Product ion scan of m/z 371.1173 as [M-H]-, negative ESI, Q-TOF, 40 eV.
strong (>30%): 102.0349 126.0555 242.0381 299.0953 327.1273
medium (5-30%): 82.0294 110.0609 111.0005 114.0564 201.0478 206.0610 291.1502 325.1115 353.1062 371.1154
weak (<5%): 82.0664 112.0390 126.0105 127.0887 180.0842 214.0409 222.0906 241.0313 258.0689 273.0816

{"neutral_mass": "372.1241", "precursor_ion": "C20H20ClN2O3-", "fragments": "327.1273 C19H20ClN2O-, 299.0953 C17H16ClN2O-, 242.0381 C14H9ClNO-, 126.0555 C6H8NO2-, 102.0349 C7H4N-", "neutral_losses": "CO2 (carbon dioxide) to 327.1273", "formula": "C20H21ClN2O3", "rdbe": "11", "groups": "carboxylic acid; amide; tertiary amine; benzene ring; pyrrolidine; aryl chloride", "smiles": "O=C(CN1CCCC1C(=O)O)NC(c1ccccc1)c1cccc(Cl)c1"}
